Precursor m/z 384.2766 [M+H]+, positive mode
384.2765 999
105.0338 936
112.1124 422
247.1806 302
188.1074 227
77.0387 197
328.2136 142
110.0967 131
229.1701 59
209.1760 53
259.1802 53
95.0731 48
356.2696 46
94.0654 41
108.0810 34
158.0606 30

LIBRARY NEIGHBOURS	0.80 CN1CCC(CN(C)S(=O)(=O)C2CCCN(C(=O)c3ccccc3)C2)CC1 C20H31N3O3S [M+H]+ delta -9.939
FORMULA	C22H33N5O
FRAGMENTS	328.2136 C18H26N5O+, 247.1806 C15H23N2O+, 229.1701 C15H21N2+, 188.1074 C12H14NO+, 112.1124 C7H14N+, 110.0967 C7H12N+, 105.0338 C7H5O+, 77.0387 C6H5+
RDBE	9
SMILES	C(CC)N(Cc1cn(C(C)(C)C)nn1)C1CCN(C(=O)c2ccccc2)CC1
INSTRUMENT	Bruker timsTOF Pro 2
COLLISION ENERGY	20/40/60 eV combined
CCS	204.9
